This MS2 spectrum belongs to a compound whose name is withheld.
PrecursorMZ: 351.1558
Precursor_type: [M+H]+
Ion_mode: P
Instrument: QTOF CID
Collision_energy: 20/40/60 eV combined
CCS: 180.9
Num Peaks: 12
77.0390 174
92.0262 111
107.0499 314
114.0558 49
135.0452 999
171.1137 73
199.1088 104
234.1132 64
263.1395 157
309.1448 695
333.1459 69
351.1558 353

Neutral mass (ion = [M+H]+): 351.1558 - 1.0073 = 350.1485 Da.
Taking C17H22N2O6 from the 72 candidates at 10 ppm (+2.1 ppm error, RDBE 8).
Going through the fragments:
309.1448 C15H21N2O5+, loss of ketene (C2H2O)
263.1395 C14H19N2O3+, loss of C3H4O3
135.0452 C8H7O2+, loss of C9H16N2O4; methylenedioxybenzyl or methoxybenzoyl
107.0499 C7H7O+, loss of C10H16N2O5
77.0390 C6H5+, loss of C11H18N2O6; phenyl
Rough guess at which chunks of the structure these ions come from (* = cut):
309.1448 *N(CC(=O)O)CC1CN(C(=O)c2cccc(OC)c2)CCO1
263.1395 *CN(*)CC1CN(C(=O)c2cccc(OC)c2)CCO1
135.0452 *C(=O)c1cccc(OC)c1
107.0499 *c1cccc(OC)c1
Identified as COc1cccc(C(=O)N2CCOC(CN(CC(=O)O)C(C)=O)C2)c1 (molecular formula C17H22N2O6).
